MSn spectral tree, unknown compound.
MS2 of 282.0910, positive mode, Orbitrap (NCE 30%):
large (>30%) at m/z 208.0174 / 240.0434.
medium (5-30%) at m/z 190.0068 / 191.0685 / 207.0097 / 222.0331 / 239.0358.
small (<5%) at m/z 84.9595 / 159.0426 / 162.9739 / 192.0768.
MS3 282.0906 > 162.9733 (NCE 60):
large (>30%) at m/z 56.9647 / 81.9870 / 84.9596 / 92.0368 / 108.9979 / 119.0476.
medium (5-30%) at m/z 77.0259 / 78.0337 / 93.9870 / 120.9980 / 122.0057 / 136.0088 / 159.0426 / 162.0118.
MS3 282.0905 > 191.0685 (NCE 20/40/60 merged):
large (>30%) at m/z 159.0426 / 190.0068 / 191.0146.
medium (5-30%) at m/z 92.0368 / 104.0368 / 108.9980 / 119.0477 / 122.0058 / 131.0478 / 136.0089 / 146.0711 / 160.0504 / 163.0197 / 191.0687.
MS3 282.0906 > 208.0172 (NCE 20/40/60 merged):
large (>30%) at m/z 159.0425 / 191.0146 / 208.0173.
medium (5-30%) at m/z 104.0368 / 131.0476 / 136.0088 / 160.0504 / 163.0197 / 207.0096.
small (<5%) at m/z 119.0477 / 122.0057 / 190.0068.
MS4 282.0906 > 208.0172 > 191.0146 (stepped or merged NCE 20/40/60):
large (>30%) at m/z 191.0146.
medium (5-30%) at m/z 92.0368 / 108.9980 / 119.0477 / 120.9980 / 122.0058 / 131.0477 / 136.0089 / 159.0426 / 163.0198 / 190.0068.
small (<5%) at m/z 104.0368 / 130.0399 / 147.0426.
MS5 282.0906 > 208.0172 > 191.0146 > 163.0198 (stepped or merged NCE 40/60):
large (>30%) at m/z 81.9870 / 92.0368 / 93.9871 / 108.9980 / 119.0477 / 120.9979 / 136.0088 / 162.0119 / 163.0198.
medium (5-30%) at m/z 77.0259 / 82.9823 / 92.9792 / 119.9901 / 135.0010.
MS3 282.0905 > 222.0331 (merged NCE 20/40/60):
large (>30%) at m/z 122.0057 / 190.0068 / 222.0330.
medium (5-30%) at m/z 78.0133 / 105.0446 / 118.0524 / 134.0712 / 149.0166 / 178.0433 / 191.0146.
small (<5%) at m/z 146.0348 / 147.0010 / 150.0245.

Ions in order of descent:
C12H16N3O3S+ -(C3H7OS)-> C9H9N3O2+
C12H16N3O3S+ -(C4H10O)-> C8H6N3O2S+ -(HO)-> C8H5N3OS+ -(CO)-> C7H5N3S+
C12H16N3O3S+ -(C3H8O)-> C9H8N3O2S+
{"adduct": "[M+H]+", "formula": "C12H15N3O3S", "smiles": "c12ccc([S+]([O-])CCC)cc1[nH]c(NC(=O)OC)n2", "name": "Ricobendazole", "reported_from": "Penicillium solitum"}
